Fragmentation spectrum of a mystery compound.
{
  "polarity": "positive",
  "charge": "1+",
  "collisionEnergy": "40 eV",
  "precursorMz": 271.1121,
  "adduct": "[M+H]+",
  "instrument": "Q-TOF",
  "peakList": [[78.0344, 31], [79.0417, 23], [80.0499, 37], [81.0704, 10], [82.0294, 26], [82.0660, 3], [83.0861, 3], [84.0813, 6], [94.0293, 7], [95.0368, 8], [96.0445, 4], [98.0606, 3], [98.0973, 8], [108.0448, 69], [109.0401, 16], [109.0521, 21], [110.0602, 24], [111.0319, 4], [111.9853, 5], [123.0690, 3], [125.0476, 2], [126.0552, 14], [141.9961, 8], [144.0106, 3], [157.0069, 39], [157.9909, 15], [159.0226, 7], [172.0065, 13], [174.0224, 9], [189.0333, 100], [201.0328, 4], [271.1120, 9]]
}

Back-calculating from [M+H]+, 271.1121 - 1.0073 yields a neutral mass of 270.1048 Da.
At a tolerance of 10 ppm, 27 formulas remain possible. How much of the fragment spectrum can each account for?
C12H16ClFN4 +0.3 ppm, 39%
C7H13F3N6O2 -1.4 ppm, 31%
C10H12F2N6O +2.8 ppm, 73%
C8H17F2N4O2P -3.3 ppm, 43%
C12H18N2O3S +3.7 ppm, 91%
Annotation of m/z 157.9909 as C5H4NO3S+ requires C12H18N2O3S; C10H12F2N6O cannot supply it.
Looks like C12H18N2O3S is the answer: fragments fit, +3.7 ppm, RDBE 5.
Main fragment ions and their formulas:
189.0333 C6H9N2O3S+, loss of C6H10
157.0069 C5H5N2O2S+, loss of C7H14O
108.0448 C6H6NO+, loss of C6H13NO2S
80.0499 C5H6N+, loss of C7H13NO3S
78.0344 C5H4N+, loss of C7H15NO3S
Likely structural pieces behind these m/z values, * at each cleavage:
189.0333 *N(*)S(=O)(=O)c1cnccc1OC
108.0448 *c1cnccc1OC
78.0344 *c1ccncc1*
Output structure N1(S(=O)(=O)c2cnccc2OC)CCCC1(C)C, formula C12H18N2O3S.
